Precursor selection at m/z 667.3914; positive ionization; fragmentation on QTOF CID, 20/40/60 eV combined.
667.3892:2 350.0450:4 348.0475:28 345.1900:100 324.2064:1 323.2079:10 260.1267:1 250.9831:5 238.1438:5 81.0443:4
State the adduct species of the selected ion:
[2M+Na]+
Which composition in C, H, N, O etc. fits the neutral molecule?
C16H26N4O3
Assign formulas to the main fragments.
345.1900 C16H26N4NaO3+; 81.0443 C4H5N2+
Substructure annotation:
amide, pyrrolidine
What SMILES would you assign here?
CC1N(C(=O)CCc2nc(N(C)C)no2)CCC12CCOCC2
Identity:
3-[3-(dimethylamino)-1,2,4-oxadiazol-5-yl]-1-{1-methyl-8-oxa-2-azaspiro[4.5]decan-2-yl}propan-1-one
